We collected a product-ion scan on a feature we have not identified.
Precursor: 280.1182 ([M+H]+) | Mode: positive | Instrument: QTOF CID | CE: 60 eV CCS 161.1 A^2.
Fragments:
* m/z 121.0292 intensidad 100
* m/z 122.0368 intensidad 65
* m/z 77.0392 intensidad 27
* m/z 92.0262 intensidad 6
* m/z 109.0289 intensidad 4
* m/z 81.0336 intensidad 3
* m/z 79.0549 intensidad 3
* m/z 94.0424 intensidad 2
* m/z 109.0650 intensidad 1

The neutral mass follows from [M+H]+ as 280.1182 - 1.0073 = 279.1109 Da.
Mass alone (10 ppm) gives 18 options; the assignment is C14H17NO5, error +0.9 ppm, RDBE 7.
Interpreting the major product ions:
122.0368 C7H6O2+, loss of C7H12NO3
121.0292 C7H5O2+, loss of C7H13NO3
109.0289 C6H5O2+, loss of C8H13NO3
92.0262 C6H4O+, loss of C8H14NO4
77.0392 C6H5+, loss of C8H13NO5; phenyl
Substructure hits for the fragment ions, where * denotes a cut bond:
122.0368 *Oc1ccccc1OC
121.0292 *Oc1ccccc1OC
109.0289 *Oc1ccccc1O*
77.0392 *c1ccccc1*
Conclusion: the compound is COc1ccccc1OCC(=O)N(CC(=O)O)C1CC1, formula C14H17NO5.
